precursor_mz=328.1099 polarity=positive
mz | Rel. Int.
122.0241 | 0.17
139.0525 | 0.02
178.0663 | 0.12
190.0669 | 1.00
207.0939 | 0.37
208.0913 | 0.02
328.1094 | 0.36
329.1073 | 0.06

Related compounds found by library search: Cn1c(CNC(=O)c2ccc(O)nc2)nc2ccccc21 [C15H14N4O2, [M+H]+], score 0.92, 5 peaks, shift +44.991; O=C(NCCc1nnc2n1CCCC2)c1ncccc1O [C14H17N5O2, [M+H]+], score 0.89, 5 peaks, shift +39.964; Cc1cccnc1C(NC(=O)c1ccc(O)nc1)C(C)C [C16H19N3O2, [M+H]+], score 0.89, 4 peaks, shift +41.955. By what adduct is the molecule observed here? [M+H]+. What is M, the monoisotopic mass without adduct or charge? 327.1019. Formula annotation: C17H14FN3O3. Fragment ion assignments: 207.0939 C11H12FN2O+; 190.0669 C11H9FNO+; 178.0663 C10H9FNO+; 122.0241 C6H4NO2+. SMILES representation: C(CNC(=O)c1ccc(O)nc1)c1coc(-c2ccc(F)cc2)n1. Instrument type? Bruker timsTOF Pro 2. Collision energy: 20 eV. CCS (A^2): 175.3.
